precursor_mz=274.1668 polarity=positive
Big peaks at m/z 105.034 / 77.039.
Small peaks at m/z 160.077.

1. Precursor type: [M+H]+
2. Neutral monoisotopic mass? 273.1590
3. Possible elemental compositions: C6H21ClFN9 (+1.0 ppm), C14H19N5O (+2.1 ppm), C11H20FN5O2 (-2.1 ppm); 9 CHNOPSFCl formulas within 10 ppm
4. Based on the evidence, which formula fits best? C14H19N5O
5. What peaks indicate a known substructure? 105.034 = benzoyl; 77.039 = phenyl
6. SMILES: CCCCn1nnc(CN(C)C(=O)c2ccccc2)n1
7. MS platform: Bruker timsTOF Pro 2
8. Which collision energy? 40 eV
9. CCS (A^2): 166.3
